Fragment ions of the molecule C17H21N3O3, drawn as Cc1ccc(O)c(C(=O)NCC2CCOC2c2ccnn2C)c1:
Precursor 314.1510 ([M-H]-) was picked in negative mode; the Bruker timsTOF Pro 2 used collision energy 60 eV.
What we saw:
m/z: 150.057 132.046 107.050 106.053 106.042 105.034 92.026 77.039
Height: 5 37 100 4 20 38 3 8
Ion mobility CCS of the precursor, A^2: 177.4
